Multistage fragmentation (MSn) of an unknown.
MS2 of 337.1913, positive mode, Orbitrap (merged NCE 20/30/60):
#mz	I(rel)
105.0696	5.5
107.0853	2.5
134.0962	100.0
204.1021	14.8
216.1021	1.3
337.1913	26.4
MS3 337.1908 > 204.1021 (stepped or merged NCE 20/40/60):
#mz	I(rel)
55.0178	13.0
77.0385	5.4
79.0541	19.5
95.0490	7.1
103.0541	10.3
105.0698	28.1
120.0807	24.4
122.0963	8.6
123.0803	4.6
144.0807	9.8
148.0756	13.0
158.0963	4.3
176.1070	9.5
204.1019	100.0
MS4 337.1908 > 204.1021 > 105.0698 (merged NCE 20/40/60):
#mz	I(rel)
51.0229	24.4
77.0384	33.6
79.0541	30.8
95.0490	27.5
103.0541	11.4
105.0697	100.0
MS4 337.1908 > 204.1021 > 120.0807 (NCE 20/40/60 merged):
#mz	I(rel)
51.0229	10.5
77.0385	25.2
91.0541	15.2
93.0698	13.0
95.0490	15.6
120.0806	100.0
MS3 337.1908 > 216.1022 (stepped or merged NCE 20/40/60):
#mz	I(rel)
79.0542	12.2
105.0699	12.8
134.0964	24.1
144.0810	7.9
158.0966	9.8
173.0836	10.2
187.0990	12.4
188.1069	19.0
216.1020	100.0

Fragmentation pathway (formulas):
C21H25N2O2+ -(C9H11N)-> C12H14NO2+ -(C4H5NO2)-> C8H9+
C21H25N2O2+ -(C9H11N)-> C12H14NO2+ -(C4H4O2)-> C8H10N+
C21H25N2O2+ -(C8H11N)-> C13H14NO2+
Note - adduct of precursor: [M+H]+. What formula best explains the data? C21H24N2O2. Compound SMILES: Cc1ccc(NC(=O)C2CC(=O)N(c3ccc(C)cc3C)C2)c(C)c1.
